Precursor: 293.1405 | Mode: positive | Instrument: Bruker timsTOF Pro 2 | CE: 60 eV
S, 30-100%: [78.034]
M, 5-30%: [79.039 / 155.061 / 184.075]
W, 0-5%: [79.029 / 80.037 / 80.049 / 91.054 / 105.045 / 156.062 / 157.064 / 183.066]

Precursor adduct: [M+H]+
What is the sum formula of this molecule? C17H16N4O
SMILES: O=C(Nc1cc(CCc2ccccc2)n[nH]1)c1ccccn1
Give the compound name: N-[3-(2-phenylethyl)-1H-pyrazol-5-yl]pyridine-2-carboxamide
